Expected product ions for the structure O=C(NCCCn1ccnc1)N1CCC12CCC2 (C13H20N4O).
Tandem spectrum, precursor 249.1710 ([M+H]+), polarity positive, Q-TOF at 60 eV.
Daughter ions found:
1) m/z: 85.040 | I: 100 (C3H5N2O+)
2) m/z: 113.071 | I: 53 (C5H9N2O+)
3) m/z: 79.054 | I: 50 (C6H7+)
4) m/z: 77.039 | I: 32 (C6H5+)
5) m/z: 81.070 | I: 25 (C6H9+)
6) m/z: 69.044 | I: 25 (C3H5N2+)
7) m/z: 101.071 | I: 14 (C4H9N2O+)
8) m/z: 70.065 | I: 10 (C4H8N+)
9) m/z: 82.065 | I: 9 (C5H8N+)
10) m/z: 84.045 | I: 7 (C4H6NO+)
11) m/z: 73.039 | I: 5 (C2H5N2O+)
12) m/z: 81.056 | I: 4 (C5H7N+)
Ion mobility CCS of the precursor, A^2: 163.0
